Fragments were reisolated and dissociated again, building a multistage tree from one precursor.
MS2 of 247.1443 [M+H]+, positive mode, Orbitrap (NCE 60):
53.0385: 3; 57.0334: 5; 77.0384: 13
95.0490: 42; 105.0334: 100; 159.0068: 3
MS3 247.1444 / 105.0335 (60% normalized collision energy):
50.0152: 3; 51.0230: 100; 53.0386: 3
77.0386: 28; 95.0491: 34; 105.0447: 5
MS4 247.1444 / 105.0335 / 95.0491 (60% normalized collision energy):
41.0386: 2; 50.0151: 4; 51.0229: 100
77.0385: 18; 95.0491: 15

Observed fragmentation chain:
C14H19N2O2+, minus C7H14N2O gives C7H5O+
Question: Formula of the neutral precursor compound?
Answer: C14H18N2O2
Question: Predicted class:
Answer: Benzene and substituted derivatives / Benzoic acids and derivatives
Question: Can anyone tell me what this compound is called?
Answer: Sunifiram
Question: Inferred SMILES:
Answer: CCC(=O)N1CCN(C(=O)c2ccccc2)CC1
